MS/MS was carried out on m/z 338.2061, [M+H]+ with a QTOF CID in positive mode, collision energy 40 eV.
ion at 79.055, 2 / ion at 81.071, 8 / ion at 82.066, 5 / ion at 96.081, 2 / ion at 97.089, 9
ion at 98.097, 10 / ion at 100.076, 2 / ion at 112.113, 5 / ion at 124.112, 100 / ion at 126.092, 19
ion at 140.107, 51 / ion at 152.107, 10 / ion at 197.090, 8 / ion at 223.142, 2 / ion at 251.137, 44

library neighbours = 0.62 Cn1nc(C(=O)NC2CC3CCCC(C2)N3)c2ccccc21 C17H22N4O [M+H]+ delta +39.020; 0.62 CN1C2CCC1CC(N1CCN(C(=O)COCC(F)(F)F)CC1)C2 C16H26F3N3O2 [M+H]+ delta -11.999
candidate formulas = C12H28ClN7O2 (-1.4 ppm), C15H26F3N3O2 (+3.3 ppm), C15H32FN3S2 (-9.9 ppm); 25 CHNOPSFCl formulas within 10 ppm
formula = C15H26F3N3O2
neutral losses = C4H9NO (morpholine) to 251.137
groups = amide, tertiary amine, piperidine, morpholine, trifluoromethyl
smiles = CC(C(=O)NCC(F)(F)F)N1CCCCC1CN1CCOCC1
